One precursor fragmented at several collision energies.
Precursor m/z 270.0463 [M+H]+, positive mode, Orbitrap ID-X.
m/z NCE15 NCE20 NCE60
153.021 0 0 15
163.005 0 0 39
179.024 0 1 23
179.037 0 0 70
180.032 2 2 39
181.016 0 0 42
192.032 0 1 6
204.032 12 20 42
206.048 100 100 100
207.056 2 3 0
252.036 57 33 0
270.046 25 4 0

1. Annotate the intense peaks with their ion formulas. 252.036 C11H11ClN3S+; 206.048 C10H9ClN3+; 204.032 C10H7ClN3+; 180.032 C8H7ClN3+; 163.005 C8H4ClN2+
2. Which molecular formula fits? C11H12ClN3OS
3. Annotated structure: C[S+]([O-])CCNc1ccc2cc(Cl)cnc2n1
